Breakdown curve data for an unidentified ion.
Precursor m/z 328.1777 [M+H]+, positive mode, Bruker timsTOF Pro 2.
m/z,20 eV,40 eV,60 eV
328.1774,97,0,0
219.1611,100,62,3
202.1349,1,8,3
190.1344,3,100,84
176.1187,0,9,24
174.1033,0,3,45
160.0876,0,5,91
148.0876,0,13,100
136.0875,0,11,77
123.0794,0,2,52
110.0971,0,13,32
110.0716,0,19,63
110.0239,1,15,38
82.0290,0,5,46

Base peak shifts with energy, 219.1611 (C12H19N4+) first, then 148.0876 (C8H10N3+) at the top of the ramp.
Which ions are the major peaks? 219.1611 C12H19N4+; 190.1344 C11H16N3+; 176.1187 C10H14N3+; 174.1033 C10H12N3+; 160.0876 C9H10N3+; 148.0876 C8H10N3+; 136.0875 C7H10N3+; 123.0794 C8H11O+. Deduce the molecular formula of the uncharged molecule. C17H21N5O2. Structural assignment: O=C(Cc1ccon1)N1CC(c2nc(C3CC3)n[nH]2)C(C2CC2)C1.
